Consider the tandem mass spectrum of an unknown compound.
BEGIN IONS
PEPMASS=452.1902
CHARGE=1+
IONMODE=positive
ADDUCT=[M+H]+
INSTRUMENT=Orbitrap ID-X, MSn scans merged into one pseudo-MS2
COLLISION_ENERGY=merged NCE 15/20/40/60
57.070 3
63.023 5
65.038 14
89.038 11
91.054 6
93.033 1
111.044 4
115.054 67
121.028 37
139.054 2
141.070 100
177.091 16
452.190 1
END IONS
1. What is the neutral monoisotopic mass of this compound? 451.1817
2. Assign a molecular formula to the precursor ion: C26H30NO4S+
3. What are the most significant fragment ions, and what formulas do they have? 177.091 C11H13O2+, 141.070 C11H9+, 121.028 C7H5O2+, 115.054 C9H7+, 91.054 C7H7+, 89.038 C7H5+, 65.038 C5H5+, 63.023 C5H3+
4. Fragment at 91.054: C7H7+
5. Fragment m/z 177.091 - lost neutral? C15H17NO2S
6. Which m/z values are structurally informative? 91.054 = benzyl/tropylium, 57.070 = butyl cation
7. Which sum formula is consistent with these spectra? C26H29NO4S
8. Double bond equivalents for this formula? 13
9. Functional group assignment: amide; sulfone; benzene ring
10. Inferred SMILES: CC(C)COc1ccc(C(=O)N(Cc2cccc3ccccc23)C2CCS(=O)(=O)C2)cc1
